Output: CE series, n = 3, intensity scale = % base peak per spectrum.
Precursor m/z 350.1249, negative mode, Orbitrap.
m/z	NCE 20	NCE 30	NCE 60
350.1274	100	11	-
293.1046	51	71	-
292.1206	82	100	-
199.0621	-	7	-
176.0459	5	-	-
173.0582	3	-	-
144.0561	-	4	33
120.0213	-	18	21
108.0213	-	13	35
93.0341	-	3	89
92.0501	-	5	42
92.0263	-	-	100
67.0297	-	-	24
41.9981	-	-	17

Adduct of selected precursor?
[M-H]-
Which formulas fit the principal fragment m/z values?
293.1046 C16H13N4O2-; 144.0561 C8H6N3-; 93.0341 C6H5O-; 92.0501 C6H6N-; 67.0297 C3H3N2-; 41.9981 CNO-
Formula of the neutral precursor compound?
C18H17N5O3
Deduced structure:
NC(=O)COc1ccc(C(=O)NCc2ccnc(-n3ccnc3)c2)cc1
